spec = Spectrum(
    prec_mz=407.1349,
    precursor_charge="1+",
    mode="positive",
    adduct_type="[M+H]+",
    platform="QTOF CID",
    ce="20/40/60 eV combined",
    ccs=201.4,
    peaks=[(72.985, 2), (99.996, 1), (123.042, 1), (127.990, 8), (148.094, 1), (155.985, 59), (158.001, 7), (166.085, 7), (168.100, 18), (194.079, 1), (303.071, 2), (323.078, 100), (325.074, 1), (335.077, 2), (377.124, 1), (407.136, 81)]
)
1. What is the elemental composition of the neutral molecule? C18H22ClF3N2O3
2. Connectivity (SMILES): O=C(c1cnc(OC2CCOCC2)c(Cl)c1)N1CCCC(CC(F)(F)F)C1
